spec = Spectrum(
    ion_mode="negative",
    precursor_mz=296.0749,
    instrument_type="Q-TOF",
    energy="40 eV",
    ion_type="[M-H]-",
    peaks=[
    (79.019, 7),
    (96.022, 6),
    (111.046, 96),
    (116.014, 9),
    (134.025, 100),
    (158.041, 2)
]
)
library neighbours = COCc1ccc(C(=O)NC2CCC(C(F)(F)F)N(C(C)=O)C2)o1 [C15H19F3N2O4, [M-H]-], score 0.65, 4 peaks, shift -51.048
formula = C14H13F2NO4
precursor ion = C14H12F2NO4-
fragments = 134.025 C7H4NO2-; 116.014 C7H2NO-; 111.046 C6H7O2-; 96.022 C5H4O2-; 79.019 C5H3O-
groups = amide, methoxy, benzene ring, furan
smiles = COCc1ccc(C(=O)Nc2cccc(OC(F)F)c2)o1
